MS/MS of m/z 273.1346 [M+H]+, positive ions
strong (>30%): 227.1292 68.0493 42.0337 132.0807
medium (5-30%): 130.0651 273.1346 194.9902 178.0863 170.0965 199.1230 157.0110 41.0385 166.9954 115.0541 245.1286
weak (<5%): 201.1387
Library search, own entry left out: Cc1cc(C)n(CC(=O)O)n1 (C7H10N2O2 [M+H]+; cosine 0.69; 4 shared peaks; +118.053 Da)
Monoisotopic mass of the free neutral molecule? 272.1273
Provide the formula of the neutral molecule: C14H16N4O2
SMILES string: Cn1cc(CN2Cc3ccccc3CC2C(=O)O)nn1
Instrument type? Orbitrap ID-X
Collision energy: NCE 20/30/60 merged
